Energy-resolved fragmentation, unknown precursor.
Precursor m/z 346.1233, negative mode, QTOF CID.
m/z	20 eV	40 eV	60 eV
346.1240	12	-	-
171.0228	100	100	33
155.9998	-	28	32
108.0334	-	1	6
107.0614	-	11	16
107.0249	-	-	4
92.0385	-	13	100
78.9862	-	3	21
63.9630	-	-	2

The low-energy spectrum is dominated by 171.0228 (C6H7N2O2S-), the high-energy spectrum by 92.0385 (C5H4N2-).
ADDUCT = [M-H]-
FORMULA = C17H21N3O3S
SMILES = Cc1ccc(C(C)NC(=O)Nc2cc(S(C)(=O)=O)ccn2)cc1C
